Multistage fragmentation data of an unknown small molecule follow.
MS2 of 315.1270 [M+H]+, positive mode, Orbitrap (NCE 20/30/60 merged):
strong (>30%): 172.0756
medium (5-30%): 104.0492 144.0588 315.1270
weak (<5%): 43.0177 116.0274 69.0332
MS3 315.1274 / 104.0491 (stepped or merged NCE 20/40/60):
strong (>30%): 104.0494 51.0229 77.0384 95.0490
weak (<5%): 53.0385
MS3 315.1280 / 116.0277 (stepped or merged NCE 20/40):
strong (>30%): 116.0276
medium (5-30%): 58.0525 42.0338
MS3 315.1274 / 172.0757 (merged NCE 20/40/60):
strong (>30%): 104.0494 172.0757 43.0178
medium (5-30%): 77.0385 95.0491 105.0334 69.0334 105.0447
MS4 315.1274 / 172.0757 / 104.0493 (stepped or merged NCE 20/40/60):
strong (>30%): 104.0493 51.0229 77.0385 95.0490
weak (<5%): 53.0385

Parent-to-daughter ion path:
C16H19N4OS+, minus C13H13NO gives C3H6N3S+
C16H19N4OS+, minus C5H9N3S gives C11H10NO+
- Which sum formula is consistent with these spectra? C16H18N4OS
- Deduced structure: c1(CSc2nnc(C)n2CC)nc(-c2ccccc2)oc1C
